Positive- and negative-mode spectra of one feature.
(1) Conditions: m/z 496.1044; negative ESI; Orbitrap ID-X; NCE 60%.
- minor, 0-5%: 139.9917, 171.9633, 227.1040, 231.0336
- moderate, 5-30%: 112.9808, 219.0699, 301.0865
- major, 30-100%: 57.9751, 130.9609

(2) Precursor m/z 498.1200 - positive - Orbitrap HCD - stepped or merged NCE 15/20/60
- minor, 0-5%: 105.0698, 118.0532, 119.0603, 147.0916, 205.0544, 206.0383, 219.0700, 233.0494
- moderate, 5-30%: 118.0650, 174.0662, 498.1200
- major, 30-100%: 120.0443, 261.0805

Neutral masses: 497.1117 from 496.1044 as [M-H]-, 497.1127 from 498.1200 as [M+H]+.
Q: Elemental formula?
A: C22H23N7OS3
Q: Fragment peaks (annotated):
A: from the [M+H]+ precursor, 261.0805 C12H13N4OS+
Q: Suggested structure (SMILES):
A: CCn1c(SCC(=O)Nc2nnc(SCc3cccc(C)c3)s2)nnc1-c1ccc(N)cc1
